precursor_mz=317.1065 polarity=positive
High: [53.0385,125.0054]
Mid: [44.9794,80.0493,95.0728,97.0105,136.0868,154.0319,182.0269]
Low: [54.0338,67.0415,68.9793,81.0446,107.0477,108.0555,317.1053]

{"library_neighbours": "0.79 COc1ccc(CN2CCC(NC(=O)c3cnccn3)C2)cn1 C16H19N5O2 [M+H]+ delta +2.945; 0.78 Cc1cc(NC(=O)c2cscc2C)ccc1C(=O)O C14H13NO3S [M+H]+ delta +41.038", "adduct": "[M+H]+", "formula": "C15H16N4O2S", "fragments": "154.0319 C7H8NOS+; 136.0868 C7H10N3+; 125.0054 C6H5OS+; 97.0105 C5H5S+; 95.0728 C6H9N+; 80.0493 C5H6N+; 67.0415 C4H5N+", "rdbe": "10", "smiles": "CCn1cccc1-c1noc(CNC(=O)c2sccc2C)n1", "instrument": "Orbitrap ID-X, MSn scans merged into one pseudo-MS2", "collision_energy": "merged NCE 20/30/40/60"}
